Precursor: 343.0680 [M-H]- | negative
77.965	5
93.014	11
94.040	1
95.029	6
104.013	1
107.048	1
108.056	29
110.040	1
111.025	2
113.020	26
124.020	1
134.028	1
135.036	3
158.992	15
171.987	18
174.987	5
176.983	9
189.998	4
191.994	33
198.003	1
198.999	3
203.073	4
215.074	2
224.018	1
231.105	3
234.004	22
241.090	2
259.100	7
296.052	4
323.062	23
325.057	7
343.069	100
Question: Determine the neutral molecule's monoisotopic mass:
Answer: 344.0755
Question: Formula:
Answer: C13H14F2N4O3S
Question: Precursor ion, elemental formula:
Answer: C13H13F2N4O3S-
Question: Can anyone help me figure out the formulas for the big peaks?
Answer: 323.062 C13H12FN4O3S-, 234.004 C8H6F2NO3S-, 191.994 C6H4F2NO2S-, 171.987 C6H3FNO2S-, 158.992 C6H4FO2S-, 113.020 C6H3F2-, 108.056 C5H6N3-, 93.014 C6H2F-
Question: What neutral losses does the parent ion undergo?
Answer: FH (hydrogen fluoride) to 323.062
Question: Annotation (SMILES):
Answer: O=S(=O)(NCC1CCC(c2ncn[nH]2)O1)c1ccc(F)cc1F
Question: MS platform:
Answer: Bruker timsTOF Pro 2
Question: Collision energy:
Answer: stepped 20/40/60 eV
Question: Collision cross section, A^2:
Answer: 169.6
